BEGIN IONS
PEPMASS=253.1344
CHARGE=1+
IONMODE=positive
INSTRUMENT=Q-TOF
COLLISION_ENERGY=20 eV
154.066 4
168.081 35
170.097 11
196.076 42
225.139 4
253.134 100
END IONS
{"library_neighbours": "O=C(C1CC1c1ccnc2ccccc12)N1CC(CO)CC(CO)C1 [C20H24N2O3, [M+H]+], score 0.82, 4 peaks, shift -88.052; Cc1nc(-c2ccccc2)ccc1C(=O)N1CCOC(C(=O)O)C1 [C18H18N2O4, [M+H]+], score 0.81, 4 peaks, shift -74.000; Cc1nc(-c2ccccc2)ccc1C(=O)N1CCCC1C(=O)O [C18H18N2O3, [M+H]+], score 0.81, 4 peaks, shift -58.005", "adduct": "[M+H]+", "formula": "C16H16N2O", "fragments": "225.139 C15H17N2+; 196.076 C13H10NO+; 170.097 C12H12N+; 168.081 C12H10N+; 154.066 C11H8N+", "neutral_losses": "CO (carbon monoxide) to 225.139", "name": "rac-(1R,2R)-N-cyclopropyl-2-(quinolin-4-yl)cyclopropane-1-carboxamide", "smiles": "O=C(NC1CC1)C1CC1c1ccnc2ccccc12"}
